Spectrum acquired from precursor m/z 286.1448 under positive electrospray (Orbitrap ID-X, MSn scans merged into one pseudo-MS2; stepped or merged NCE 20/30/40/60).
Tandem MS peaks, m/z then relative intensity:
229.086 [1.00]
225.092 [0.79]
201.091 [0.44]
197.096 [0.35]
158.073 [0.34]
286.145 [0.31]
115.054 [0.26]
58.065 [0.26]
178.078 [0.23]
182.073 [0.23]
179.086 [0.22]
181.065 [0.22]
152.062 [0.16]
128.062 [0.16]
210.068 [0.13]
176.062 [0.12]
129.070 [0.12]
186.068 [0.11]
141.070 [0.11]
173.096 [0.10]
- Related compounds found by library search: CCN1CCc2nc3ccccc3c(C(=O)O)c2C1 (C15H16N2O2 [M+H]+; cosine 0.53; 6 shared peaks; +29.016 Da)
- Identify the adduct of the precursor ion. [M+H]+
- State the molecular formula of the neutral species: C17H19NO3
- Best-matching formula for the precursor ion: C17H20NO3+
- Peak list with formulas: 229.086 C14H13O3+, 225.092 C15H13O2+, 201.091 C13H13O2+
- What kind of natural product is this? Alkaloids > Tyrosine alkaloids
- Putative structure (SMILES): COc1ccc2c3c1OC1CC(=O)C=CC31CCN(C)C2
- Give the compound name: Galanthaminone
